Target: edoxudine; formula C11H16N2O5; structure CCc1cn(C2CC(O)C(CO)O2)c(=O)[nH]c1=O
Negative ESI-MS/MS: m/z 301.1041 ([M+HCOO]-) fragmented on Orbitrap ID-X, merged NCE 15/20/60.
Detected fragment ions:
41.998	24
44.998	34
255.098	100
